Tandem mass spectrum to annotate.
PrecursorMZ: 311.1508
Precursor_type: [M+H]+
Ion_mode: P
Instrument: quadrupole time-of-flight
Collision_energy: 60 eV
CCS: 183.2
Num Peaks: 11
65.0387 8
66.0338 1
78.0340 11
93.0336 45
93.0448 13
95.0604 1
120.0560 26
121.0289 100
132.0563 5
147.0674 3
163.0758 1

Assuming [M+H]+, what neutral mass results? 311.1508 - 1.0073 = 310.1435 Da.
Elemental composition C17H18N4O2 (+1.8 ppm, RDBE 11), picked from 32 formulas within 10 ppm.
Main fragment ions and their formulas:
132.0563 C7H6N3+, loss of C10H13NO2
121.0289 C7H5O2+, loss of C10H14N4
120.0560 C6H6N3+, loss of C11H13NO2
93.0336 C6H5O+, loss of C11H14N4O
65.0387 C5H5+, loss of C12H14N4O2
Confirmed: CCCOc1ccc(C(=O)NCc2nnc3ccccn23)cc1 (C17H18N4O2).
